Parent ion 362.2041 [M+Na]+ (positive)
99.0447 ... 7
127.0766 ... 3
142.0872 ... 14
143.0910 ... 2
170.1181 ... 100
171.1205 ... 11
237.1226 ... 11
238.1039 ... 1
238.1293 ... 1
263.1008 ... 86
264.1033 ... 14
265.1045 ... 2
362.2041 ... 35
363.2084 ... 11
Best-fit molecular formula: C17H29N3O4
Major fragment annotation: 263.1008 C11H16N2NaO4+, 237.1226 C12H17N2O3+, 170.1181 C9H16NO2+, 142.0872 C7H12NO2+, 99.0447 C5H7O2+
Substructure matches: ester; amide; imide; tertiary amine; urea; piperidine
Putative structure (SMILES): CCOC(=O)C1CCCN(CC(=O)NC(=O)NC2CCCCC2)C1
MS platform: Bruker timsTOF Pro 2
Energy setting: stepped 20/40/60 eV
CCS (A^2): 196.5
